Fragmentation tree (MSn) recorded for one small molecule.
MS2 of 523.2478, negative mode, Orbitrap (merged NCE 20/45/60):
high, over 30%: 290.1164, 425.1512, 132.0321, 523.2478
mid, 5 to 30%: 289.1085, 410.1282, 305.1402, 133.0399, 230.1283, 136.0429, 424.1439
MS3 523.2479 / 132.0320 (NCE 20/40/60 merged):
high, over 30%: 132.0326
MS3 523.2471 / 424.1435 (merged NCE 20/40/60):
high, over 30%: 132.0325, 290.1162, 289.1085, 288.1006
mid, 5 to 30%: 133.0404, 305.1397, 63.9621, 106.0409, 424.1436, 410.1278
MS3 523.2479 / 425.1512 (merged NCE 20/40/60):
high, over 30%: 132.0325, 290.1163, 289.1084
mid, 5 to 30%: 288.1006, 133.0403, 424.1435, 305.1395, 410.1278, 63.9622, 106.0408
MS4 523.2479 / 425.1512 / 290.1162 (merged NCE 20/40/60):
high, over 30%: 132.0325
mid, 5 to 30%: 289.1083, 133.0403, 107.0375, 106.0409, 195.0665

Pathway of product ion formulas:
C27H35N6O3S-, minus C6H13N gives C21H22N5O3S-
adduct: [M-H]-
formula: C27H36N6O3S
name: Fedratinib
smiles: Cc1cnc(Nc2ccc(OCCN3CCCC3)cc2)nc1Nc1cccc(S(=O)(=O)NC(C)(C)C)c1
